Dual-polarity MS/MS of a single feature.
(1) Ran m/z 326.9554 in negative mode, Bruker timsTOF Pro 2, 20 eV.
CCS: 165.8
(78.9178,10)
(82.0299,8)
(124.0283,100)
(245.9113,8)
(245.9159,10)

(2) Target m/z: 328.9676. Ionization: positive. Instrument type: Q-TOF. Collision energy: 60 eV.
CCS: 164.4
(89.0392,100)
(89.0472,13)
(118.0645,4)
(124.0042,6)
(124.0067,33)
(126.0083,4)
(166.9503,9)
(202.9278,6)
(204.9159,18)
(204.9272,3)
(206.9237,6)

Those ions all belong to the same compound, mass 327.9627 from 326.9554 as [M-H]-; 327.9603 from 328.9676 as [M+H]+.
FORMULA: C12H10BrClN2O2
FRAGMENTS: from the [M-H]- precursor, 124.0283 C5H4N2O2-; 82.0299 C4H4NO-; 78.9178 Br-
SMILES: n1occc1CC(=O)NCc1ccc(Br)cc1Cl
